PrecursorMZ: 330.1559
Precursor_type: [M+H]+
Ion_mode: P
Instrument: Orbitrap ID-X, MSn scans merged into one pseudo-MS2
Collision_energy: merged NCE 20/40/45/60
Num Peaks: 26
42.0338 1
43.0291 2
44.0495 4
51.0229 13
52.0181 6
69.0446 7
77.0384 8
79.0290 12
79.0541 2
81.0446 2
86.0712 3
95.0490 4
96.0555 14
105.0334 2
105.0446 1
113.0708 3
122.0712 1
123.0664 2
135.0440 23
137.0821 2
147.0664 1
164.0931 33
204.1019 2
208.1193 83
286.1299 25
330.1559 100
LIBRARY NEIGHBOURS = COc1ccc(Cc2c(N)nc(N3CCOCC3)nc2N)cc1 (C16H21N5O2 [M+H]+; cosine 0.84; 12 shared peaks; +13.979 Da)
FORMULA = C16H19N5O3
FRAGMENTS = 286.1299 C14H16N5O2+, 208.1193 C9H14N5O+, 164.0931 C7H10N5+, 135.0440 C8H7O2+, 77.0384 C6H5+, 52.0181 C3H2N+, 51.0229 C4H3+, 44.0495 C2H6N+
SMILES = n1c(N2CCOCC2)nc(N)c(Cc2ccc3c(c2)OCO3)c1N
NAME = 6-amino-5-(1,3-benzodioxol-5-ylmethyl)-2-(4-morpholinyl)-4-pyrimidinylamine
